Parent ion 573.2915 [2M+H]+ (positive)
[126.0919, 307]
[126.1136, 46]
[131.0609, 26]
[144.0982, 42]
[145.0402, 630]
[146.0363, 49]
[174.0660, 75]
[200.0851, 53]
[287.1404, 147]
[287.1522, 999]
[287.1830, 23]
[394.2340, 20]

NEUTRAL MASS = 286.1430
FORMULA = C15H18N4O2
FRAGMENTS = 287.1522 C15H19N4O2+, 174.0660 C9H8N3O+, 145.0402 C8H5N2O+, 126.1136 C7H14N2+, 126.0919 C7H12NO+
SMILES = O=C(c1ccc2[nH]cnc2c1)N1CC(N2CCOCC2)C1
INSTRUMENT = Bruker timsTOF Pro 2
COLLISION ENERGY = 40 eV
CCS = 238.5
